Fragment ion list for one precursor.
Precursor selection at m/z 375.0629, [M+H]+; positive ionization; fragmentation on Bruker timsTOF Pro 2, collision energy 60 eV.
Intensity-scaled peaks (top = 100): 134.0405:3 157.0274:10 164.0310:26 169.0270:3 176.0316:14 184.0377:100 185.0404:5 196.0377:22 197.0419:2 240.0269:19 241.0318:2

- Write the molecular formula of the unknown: C15H13F3N2O4S
- Can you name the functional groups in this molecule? amide; benzene ring; pyridine; trifluoromethyl
- Annotated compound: 4-[2-oxo-7-(trifluoromethyl)-1,2-dihydroquinoline-3-carbonyl]-1lambda6-thiomorpholine-1,1-dione
- Proposed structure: c12ccc(C(F)(F)F)cc1[nH]c(=O)c(C(=O)N1CCS(=O)(=O)CC1)c2
